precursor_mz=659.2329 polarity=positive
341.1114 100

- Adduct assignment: [2M+Na]+
- Anyone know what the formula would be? C16H18N2O5
- MS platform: Bruker timsTOF Pro 2
- Collision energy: stepped 20/40/60 eV
- CCS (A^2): 243.8
